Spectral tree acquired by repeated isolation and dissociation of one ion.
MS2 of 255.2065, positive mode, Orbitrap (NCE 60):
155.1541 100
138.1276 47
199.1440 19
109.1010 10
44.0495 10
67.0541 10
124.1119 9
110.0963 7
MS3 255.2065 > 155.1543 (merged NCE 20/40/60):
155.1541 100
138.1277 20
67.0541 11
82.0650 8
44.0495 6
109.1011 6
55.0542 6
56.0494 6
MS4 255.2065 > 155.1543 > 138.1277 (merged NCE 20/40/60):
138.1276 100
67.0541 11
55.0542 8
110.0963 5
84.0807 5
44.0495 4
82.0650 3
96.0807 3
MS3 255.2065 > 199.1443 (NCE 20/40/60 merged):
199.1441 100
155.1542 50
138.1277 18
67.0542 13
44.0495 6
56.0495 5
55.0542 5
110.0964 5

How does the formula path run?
C14H27N2O2+ -(C5H8O2)-> C9H19N2+ -(H3N)-> C9H16N+
C14H27N2O2+ -(C4H8)-> C10H19N2O2+
Q: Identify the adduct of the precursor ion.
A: [M+H]+
Q: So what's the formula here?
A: C14H26N2O2
Q: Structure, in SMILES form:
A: CC(C)(C)OC(=O)N1CCC2(CCCNC2)CC1
